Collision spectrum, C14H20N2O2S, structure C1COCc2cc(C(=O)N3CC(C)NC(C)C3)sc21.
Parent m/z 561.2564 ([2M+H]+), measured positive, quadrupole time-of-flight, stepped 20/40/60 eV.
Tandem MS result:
[
137.0064; I=0.06 = C7H5OS+
167.0161; I=0.75 = C8H7O2S+
169.0121; I=0.06
281.1319; I=1.00 = C14H21N2O2S+
]
